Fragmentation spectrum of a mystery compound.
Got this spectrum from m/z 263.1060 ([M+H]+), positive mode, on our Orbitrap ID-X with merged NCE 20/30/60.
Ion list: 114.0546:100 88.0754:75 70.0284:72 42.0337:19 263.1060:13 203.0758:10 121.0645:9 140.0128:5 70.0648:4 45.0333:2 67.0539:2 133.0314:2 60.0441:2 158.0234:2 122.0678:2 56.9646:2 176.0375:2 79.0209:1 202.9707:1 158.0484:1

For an [M+H]+ ion, the uncharged species has mass 263.1060 - 1.0073 = 262.0987 Da.
Accurate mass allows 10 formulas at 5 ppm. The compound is C10H18N2O4S (0.0 ppm, 3 rings plus double bonds).
Fragment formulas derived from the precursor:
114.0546 C5H8NO2+, loss of C5H11NO2S
88.0754 C4H10NO+, loss of C6H9NO3S
70.0648 C4H8N+, loss of C6H11NO4S
70.0284 C3H4NO+, loss of C7H15NO3S
42.0337 C2H4N+, loss of C8H15NO4S
Structural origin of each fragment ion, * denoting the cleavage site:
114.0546 *C(=O)N1CCOCC1
88.0754 *N1CCOCC1
Confirmed: O=C(NC1CCCS(=O)(=O)C1)N1CCOCC1 (C10H18N2O4S).
